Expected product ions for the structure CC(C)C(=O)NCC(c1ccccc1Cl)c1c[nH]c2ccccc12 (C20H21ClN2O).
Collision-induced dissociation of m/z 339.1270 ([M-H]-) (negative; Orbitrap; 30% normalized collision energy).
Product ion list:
339.1260[1.00] C20H20ClN2O-
239.0495[0.68]
227.1179[0.40] C14H15N2O-
254.0367[0.29]
132.0452[0.16]
86.0608[0.16] C4H8NO-
204.0802[0.15] C15H10N-
